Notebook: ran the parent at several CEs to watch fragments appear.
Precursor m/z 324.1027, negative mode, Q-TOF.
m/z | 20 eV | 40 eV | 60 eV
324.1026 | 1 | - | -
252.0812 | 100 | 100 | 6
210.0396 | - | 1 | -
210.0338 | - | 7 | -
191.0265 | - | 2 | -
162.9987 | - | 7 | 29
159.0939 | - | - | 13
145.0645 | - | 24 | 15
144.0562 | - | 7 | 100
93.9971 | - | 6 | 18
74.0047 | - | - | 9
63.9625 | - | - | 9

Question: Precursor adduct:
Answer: [M-H]-
Question: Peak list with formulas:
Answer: 252.0812 C11H14N3O2S-; 162.9987 C7H3N2OS-; 159.0939 C10H11N2-; 93.9971 CH4NO2S-
Question: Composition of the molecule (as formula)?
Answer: C14H19N3O4S
Question: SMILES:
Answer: CC(C)n1ncc2cc(S(=O)(=O)N(C)CCC(=O)O)ccc21
